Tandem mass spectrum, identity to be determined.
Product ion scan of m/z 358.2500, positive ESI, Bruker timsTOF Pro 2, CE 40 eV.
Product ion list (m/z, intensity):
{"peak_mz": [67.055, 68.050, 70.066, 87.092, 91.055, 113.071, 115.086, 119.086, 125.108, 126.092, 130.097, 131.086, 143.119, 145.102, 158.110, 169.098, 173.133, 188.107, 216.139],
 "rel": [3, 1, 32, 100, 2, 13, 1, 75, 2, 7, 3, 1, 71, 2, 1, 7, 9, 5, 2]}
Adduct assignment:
[M+H]+
How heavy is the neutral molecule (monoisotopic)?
357.2416
Write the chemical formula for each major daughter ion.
173.133 C13H17+; 169.098 C8H13N2O2+; 143.119 C7H15N2O+; 126.092 C7H12NO+; 119.086 C9H11+; 113.071 C5H9N2O+; 87.092 C4H11N2+; 70.066 C4H8N+
Note: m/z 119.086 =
C9H11+
Give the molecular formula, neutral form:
C21H31N3O2
Unsaturation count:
8
Structure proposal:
N(CC1(c2ccc(C)c(C)c2)CCC1)C(=O)NC1CCN(C(=O)CC)C1
